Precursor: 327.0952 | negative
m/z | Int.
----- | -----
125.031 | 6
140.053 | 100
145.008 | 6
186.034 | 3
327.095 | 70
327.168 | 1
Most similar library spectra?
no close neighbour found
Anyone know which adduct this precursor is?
[M-H]-
Exact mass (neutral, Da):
328.1028
Provide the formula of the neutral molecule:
C13H20N4O2S2
Single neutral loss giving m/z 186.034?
C7H11NS
Structure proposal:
CC(NS(=O)(=O)c1cnn(C)c1)c1nc(C(C)(C)C)cs1
Which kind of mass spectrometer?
Bruker timsTOF Pro 2
Which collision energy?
20 eV
CCS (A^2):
192.5
